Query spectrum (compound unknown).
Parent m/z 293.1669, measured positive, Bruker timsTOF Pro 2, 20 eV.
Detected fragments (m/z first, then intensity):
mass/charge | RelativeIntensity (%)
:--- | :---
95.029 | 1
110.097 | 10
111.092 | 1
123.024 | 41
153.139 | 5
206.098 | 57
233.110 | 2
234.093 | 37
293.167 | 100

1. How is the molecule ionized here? [M+H]+
2. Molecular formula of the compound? C16H21FN2O2
3. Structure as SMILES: CCCNC(=O)C1CCN(C(=O)c2cccc(F)c2)CC1
4. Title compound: 1-(3-fluorobenzoyl)-N-propylpiperidine-4-carboxamide
